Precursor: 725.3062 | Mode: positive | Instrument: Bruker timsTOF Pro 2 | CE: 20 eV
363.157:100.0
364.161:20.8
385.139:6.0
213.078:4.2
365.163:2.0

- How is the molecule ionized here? [2M+H]+
- What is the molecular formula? C19H18N6O2
- Substructure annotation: amide; aniline nitrogen; benzene ring; pyrimidine
- Structure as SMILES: CC(=O)Nc1ccc(NCc2nnc3n(C)c(=O)c4ccccc4n23)cc1
- What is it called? N-{4-[({4-methyl-5-oxo-4H,5H-[1,2,4]triazolo[4,3-a]quinazolin-1-yl}methyl)amino]phenyl}acetamide
